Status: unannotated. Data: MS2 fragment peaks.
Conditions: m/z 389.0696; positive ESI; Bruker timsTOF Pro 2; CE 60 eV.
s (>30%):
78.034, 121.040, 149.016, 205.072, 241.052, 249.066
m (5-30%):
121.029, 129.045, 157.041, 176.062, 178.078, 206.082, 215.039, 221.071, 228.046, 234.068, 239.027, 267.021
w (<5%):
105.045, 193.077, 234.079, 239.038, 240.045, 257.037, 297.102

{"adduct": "[M+H]+", "formula": "C22H13ClN2O3", "smiles": "O=C1c2oc3ccccc3c(=O)c2C(c2ccc(Cl)cc2)N1c1ccccn1", "name": "1-(4-chlorophenyl)-2-(pyridin-2-yl)-1H,2H,3H,9H-chromeno[2,3-c]pyrrole-3,9-dione"}
